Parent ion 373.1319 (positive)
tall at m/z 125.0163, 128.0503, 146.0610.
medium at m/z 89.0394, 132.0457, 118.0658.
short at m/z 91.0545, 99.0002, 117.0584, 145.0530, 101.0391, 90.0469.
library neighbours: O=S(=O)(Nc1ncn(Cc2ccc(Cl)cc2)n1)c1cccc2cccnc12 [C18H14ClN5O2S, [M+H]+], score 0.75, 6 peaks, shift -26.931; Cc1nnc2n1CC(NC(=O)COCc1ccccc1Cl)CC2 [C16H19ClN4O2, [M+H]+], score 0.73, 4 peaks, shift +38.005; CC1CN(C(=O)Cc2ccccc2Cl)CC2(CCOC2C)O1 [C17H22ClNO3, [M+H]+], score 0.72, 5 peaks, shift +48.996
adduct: [M+H]+
neutral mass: 372.1241
formula: C20H21ClN2O3
fragments: 146.0610 C9H8NO+; 128.0503 C9H6N+; 125.0163 C7H6Cl+
groups: amide; lactam; alcohol; benzene ring; aryl chloride
smiles: O=C1Nc2ccccc2C1CC(=O)N(CCCO)Cc1cccc(Cl)c1
instrument: Bruker timsTOF Pro 2
collision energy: 60 eV
ccs: 187.8
